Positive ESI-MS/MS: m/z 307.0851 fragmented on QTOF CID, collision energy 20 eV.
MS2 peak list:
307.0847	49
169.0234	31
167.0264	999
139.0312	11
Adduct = [M+H]+
Neutral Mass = 306.0771
Formula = C15H15ClN2O3
Rdbe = 9
Smiles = O=C1NC(=O)C2CN(Cc3cc(Cl)cc4c3OCC4)CC12
